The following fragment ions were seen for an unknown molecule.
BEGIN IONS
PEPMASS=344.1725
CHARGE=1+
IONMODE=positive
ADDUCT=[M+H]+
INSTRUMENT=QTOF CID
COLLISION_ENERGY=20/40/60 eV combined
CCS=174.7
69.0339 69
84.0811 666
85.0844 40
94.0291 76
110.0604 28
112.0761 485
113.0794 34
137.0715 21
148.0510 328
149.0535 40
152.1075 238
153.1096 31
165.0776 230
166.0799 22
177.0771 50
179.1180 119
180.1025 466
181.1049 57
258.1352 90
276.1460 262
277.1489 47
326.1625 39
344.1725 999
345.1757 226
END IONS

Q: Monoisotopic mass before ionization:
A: 343.1644
Q: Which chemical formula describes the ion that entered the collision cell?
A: C17H22N5O3+
Q: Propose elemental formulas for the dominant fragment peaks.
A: 276.1460 C13H18N5O2+; 180.1025 C10H14NO2+; 179.1180 C10H15N2O+; 165.0776 C7H9N4O+; 152.1075 C9H14NO+; 148.0510 C7H6N3O+; 112.0761 C6H10NO+; 84.0811 C5H10N+
Q: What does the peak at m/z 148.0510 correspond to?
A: C7H6N3O+
Q: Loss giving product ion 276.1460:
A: C4H4O
Q: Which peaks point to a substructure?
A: 84.0811 = tetrahydropyridinium (piperidine type)
Q: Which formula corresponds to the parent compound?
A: C17H21N5O3
Q: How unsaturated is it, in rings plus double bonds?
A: 10
Q: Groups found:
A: amide; piperidine; furan
Q: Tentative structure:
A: O=C(NCc1nc(-c2ccco2)n[nH]1)C1CCCN(C(=O)C2CC2)C1
